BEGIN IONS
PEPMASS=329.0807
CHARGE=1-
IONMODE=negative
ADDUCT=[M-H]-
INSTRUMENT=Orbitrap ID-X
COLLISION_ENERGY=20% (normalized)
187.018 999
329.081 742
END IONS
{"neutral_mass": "330.0886", "formula": "C13H18N2O6S", "fragments": "187.018 C6H7N2O3S-", "groups": "carboxylic acid, methoxy, sulfonamide, pyridine", "smiles": "COc1cncc(S(=O)(=O)NCC2(C(=O)O)CCOCC2)c1"}
